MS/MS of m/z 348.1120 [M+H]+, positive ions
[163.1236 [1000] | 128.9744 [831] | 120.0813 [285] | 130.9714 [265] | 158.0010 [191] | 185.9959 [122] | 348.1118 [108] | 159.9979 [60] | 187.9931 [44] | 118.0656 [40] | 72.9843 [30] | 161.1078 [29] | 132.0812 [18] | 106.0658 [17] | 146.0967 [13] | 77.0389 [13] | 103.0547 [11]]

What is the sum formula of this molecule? C17H18ClN3O3. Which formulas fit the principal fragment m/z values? 185.9959 C7H5ClNO3+; 163.1236 C10H15N2+; 158.0010 C6H5ClNO2+; 128.9744 C5H2ClO2+; 120.0813 C8H10N+; 118.0656 C8H8N+; 72.9843 C3H2Cl+. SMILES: O=C(NCC(=O)N1CCN(c2ccccc2)CC1)c1ccc(Cl)o1. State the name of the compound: 5-chloro-N-[2-oxo-2-(4-phenylpiperazin-1-yl)ethyl]furan-2-carboxamide. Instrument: Bruker timsTOF Pro 2. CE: 20/40/60 eV combined. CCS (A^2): 177.3.
